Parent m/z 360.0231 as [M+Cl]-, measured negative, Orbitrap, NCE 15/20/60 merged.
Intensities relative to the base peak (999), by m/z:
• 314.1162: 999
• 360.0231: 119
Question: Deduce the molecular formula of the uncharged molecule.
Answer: C12H16BrN5O
